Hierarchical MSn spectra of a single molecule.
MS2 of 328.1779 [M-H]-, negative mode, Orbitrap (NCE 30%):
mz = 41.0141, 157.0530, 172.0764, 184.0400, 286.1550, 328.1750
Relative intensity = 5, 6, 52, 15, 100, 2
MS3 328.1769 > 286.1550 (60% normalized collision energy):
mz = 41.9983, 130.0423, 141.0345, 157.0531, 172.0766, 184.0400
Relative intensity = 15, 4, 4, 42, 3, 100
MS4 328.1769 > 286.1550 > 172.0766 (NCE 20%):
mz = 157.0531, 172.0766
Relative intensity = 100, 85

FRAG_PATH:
C17H22N5O2- -(CH2N2)-> C16H20N3O2- -(C5H10N2O)-> C11H10NO-
Q: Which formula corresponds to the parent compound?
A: C17H23N5O2
Q: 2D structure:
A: COc1cc(NC(=O)C(N)CCCN=C(N)N)cc2ccccc12
Q: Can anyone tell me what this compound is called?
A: H-Arg-4MbetaNA
